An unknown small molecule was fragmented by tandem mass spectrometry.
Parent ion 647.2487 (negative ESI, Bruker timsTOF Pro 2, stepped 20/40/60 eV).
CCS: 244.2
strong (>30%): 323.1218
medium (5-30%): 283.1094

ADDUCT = [2M-H]-
FORMULA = C16H18F2N2O3
SMILES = O=C(c1cccc(O)c1)N1CCN(C(=O)C2CC2C(F)F)CC1
